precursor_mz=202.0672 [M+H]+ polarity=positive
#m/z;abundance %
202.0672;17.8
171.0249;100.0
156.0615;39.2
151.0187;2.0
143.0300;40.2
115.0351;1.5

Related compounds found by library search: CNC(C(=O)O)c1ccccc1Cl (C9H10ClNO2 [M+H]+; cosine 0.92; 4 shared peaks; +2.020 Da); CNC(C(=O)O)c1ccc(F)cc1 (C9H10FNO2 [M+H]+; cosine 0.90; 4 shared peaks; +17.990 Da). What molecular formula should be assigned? C9H9F2NO2. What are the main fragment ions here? 171.0249 C8H5F2O2+; 156.0615 C8H8F2N+; 143.0300 C7H5F2O+. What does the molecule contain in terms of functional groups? carboxylic acid; secondary amine; benzene ring; aryl fluoride. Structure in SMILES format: CNC(C(=O)O)c1ccc(F)cc1F. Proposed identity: 2-(2,4-difluorophenyl)-2-(methylamino)acetic acid. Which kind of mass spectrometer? Orbitrap ID-X. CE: NCE 20%.
